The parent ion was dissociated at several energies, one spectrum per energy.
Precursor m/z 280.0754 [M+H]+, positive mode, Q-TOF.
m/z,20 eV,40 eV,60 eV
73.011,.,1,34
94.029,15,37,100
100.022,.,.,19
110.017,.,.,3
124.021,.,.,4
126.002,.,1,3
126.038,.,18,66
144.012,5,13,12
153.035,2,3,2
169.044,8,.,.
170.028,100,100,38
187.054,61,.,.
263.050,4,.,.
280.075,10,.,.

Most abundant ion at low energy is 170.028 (C7H8NO2S+); at high energy it is 94.029 (C5H4NO+).
Q: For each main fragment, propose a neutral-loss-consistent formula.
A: 187.054 C7H11N2O2S+; 170.028 C7H8NO2S+; 144.012 C5H6NO2S+; 126.038 C6H8NS+; 100.022 C4H6NS+; 94.029 C5H4NO+
Q: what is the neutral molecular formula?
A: C12H13N3O3S
Q: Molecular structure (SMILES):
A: Cc1nc(C(C)NC(=O)c2ccc[nH]2)sc1C(=O)O
